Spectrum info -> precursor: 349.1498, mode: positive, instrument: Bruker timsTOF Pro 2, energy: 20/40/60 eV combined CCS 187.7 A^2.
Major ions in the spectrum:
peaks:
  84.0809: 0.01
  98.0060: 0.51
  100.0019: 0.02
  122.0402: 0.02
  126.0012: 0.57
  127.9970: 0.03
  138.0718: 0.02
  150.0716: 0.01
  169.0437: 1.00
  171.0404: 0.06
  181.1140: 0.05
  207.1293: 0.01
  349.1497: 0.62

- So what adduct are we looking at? [M+H]+
- Which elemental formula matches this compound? C17H21FN4OS
- Tentative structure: Fc1ccc(N2CCN(CCNC(=O)c3cnc(C)s3)CC2)cc1
